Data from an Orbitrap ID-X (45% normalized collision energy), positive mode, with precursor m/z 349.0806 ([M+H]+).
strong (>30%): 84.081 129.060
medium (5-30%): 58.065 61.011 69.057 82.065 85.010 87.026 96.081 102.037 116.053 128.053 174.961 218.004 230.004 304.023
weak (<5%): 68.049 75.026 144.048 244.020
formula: C14H21ClN2O2S2
smiles: CN(C)CC1CSCCCN1S(=O)(=O)c1cccc(Cl)c1
